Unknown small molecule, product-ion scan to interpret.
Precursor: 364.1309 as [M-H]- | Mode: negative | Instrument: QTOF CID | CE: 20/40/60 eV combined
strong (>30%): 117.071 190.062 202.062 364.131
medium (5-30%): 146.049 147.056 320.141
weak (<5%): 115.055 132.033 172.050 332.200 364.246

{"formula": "C20H19N3O4", "groups": "carboxylic acid, amide, benzene ring, pyrrolidine, imidazole", "smiles": "Cn1c(=O)[nH]c2ccc(C(=O)N3CC(C(=O)O)C(c4ccccc4)C3)cc21"}
